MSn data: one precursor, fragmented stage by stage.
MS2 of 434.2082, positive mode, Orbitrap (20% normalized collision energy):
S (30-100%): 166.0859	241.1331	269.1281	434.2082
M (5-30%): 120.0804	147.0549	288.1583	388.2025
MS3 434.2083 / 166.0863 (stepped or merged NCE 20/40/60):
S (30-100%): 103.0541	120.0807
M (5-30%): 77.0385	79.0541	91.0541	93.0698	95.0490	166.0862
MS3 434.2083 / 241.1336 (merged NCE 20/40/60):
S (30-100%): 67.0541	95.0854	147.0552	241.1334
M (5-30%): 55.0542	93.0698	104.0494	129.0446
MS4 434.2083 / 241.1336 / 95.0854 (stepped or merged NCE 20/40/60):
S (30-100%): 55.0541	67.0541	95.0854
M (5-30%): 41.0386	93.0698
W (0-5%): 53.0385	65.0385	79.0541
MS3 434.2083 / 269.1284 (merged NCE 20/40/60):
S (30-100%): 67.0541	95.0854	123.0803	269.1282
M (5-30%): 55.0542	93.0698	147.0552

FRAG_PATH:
C25H28N3O4+, minus C16H16N2O2 gives C9H12NO2+
C25H28N3O4+, minus C10H11NO3 gives C15H17N2O+, minus C8H6N2O gives C7H11+
C25H28N3O4+, minus C9H11NO2 gives C16H17N2O2+
Selected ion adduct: [M+H]+. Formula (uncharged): C25H27N3O4. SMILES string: O=C(NC(Cc1ccccc1)C(=O)O)C1CCC(Cn2cnc3ccccc3c2=O)CC1.
